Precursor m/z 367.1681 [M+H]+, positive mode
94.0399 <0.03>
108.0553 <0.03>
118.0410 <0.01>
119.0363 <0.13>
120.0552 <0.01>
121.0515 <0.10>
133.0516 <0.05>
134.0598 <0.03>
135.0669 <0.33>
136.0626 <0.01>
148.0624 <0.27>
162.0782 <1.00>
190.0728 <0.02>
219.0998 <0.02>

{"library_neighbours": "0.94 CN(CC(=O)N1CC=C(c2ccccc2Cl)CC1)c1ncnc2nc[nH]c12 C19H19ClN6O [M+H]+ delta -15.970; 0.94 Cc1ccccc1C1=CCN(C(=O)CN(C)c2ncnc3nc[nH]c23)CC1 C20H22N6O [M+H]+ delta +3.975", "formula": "C19H19FN6O", "name": "1-[4-(2-fluorophenyl)-1,2,3,6-tetrahydropyridin-1-yl]-2-[methyl(7H-purin-6-yl)amino]ethan-1-one", "smiles": "CN(CC(=O)N1CC=C(c2ccccc2F)CC1)c1ncnc2nc[nH]c12", "instrument": "Bruker timsTOF Pro 2", "collision_energy": "60 eV", "ccs": "189.6"}
